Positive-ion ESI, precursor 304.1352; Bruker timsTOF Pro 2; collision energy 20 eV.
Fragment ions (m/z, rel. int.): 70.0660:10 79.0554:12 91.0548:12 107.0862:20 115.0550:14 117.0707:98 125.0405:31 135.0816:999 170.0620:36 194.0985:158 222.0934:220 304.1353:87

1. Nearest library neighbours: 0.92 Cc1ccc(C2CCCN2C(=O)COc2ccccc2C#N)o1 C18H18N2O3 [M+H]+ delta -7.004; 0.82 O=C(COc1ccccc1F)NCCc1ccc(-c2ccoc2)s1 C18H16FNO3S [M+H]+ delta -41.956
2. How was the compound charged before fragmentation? [M+H]+
3. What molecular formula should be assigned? C17H18FNO3
4. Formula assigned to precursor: C17H19FNO3+
5. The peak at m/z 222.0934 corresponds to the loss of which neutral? C5H6O
6. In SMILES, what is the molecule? Cc1ccc(C2CCCN2C(=O)COc2ccccc2F)o1
